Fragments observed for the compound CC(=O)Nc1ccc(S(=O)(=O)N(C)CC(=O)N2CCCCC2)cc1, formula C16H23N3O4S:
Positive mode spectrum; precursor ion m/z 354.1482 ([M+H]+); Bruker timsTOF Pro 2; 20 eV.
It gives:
[
#1 354.1496  1000 "C16H24N3O4S+"
#2 241.0648  648 "C10H13N2O3S+"
#3 198.0227  589 "C8H8NO3S+"
#4 219.0806  118
#5 311.1075  80 "C14H19N2O4S+"
#6 157.1342  66 "C8H17N2O+"
#7 155.1188  37 "C8H15N2O+"
#8 134.0609  27 "C8H8NO+"
]
Collision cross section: 185.9
